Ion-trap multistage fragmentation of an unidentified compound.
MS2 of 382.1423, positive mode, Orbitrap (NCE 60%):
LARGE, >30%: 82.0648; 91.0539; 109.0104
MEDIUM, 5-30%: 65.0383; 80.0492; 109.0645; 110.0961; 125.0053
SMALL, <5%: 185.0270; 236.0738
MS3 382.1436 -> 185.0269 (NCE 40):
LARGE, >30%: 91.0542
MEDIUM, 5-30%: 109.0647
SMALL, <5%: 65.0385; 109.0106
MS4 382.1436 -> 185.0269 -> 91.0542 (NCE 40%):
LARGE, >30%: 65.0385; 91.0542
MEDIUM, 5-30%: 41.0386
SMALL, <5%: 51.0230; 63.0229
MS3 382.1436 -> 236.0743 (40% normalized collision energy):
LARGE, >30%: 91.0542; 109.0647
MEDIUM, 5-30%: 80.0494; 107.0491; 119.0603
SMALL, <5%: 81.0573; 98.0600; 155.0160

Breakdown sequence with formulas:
C17H24N3O5S+ -(C9H15N3O2)-> C8H9O3S+ -(CH2O3S)-> C7H7+
C17H24N3O5S+ -(C5H10N2O3)-> C12H14NO2S+
1. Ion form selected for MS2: [M+H]+
2. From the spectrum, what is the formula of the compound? C17H23N3O5S
3. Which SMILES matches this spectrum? COCc1ccccc1S(=O)(=O)N1CCC(C2(C)NC(=O)NC2=O)CC1
